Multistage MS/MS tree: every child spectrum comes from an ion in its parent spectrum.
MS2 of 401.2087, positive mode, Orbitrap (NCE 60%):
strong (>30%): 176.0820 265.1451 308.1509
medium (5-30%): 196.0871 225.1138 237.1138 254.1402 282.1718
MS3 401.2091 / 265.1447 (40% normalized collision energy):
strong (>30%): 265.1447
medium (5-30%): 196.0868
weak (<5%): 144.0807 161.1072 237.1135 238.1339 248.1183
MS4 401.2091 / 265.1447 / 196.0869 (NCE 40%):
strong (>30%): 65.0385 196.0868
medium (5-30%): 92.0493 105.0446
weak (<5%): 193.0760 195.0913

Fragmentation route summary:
C23H25N6O+, minus C7H8N2O gives C16H17N4+, minus C4H7N gives C12H10N3+
1. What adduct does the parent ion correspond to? [M+H]+
2. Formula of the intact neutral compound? C23H24N6O
3. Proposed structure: O=C(Nc1ccccc1)N1CCC(Nc2nc(-c3cccnc3)nc3c2CCC3)C1
